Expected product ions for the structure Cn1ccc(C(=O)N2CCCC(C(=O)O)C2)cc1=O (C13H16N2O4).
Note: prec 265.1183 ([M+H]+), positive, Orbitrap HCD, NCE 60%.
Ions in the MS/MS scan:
mz,intensity,formula
42.034,165,C2H4N+
67.017,173,C4H3O+
80.049,999,C5H6N+
96.044,178,C5H6NO+
108.044,166,C6H6NO+
110.060,186,C6H8NO+
126.054,162,C6H8NO2+
136.039,379,C7H6NO2+
